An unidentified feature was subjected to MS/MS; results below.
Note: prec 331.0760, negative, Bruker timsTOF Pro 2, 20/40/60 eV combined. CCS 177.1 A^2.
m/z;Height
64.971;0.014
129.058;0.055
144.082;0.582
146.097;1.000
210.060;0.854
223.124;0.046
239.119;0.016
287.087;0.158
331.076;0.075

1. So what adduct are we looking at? [M-H]-
2. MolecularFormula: C16H16N2O4S
3. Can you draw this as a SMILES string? CCc1ccc2c(c1)CCN2S(=O)(=O)c1cc(C(=O)O)ccn1
4. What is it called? 2-[(5-ethyl-2,3-dihydro-1H-indol-1-yl)sulfonyl]pyridine-4-carboxylic acid
